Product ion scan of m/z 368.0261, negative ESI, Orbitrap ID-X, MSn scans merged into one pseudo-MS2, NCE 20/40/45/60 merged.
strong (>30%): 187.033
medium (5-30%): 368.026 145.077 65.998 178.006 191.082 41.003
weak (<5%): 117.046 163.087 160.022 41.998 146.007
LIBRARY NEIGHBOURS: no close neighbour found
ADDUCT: [M-H]-
CANDIDATE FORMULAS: C18H12ClN3O2S (-1.4 ppm), C12H11ClF3N3O5 (-1.5 ppm), C19H13ClNO3P (+3.3 ppm), C9H12ClF4N3O6 (-4.6 ppm); 74 CHNOPSFCl formulas within 5 ppm
FORMULA: C18H12ClN3O2S
SMILES: N#Cc1c(NC(=O)c2cc(-c3ccccc3Cl)on2)sc2c1CCC2
